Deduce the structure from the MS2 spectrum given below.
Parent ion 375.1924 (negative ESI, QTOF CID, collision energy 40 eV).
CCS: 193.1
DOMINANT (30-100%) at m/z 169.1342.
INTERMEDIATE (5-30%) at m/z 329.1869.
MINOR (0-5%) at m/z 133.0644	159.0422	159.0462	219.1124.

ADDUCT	[M+HCOO]-
NEUTRAL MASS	330.1943
PRECURSOR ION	C20H27N2O5-
FRAGMENTS	329.1869 C19H25N2O3-; 169.1342 C9H17N2O-; 133.0644 C9H9O-
NEUTRAL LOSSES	CH2O2 (formic acid from the adduct) to 329.1869
FORMULA	C19H26N2O3
RDBE	8
GROUPS	amide; benzene ring
SMILES	O=C(Cc1ccc2c(c1)CCO2)NCCNC(=O)CC1CCCC1
NAME	N-[2-(2-cyclopentylacetamido)ethyl]-2-(2,3-dihydro-1-benzofuran-5-yl)acetamide
